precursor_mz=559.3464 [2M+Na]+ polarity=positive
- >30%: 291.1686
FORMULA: C14H24N2O3
FRAGMENTS: 291.1686 C14H24N2NaO3+
SMILES: CN(C(=O)CN1CCC(C(=O)O)C1)C1CCCCC1
INSTRUMENT: Bruker timsTOF Pro 2
COLLISION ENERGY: 20/40/60 eV combined
CCS: 232.1
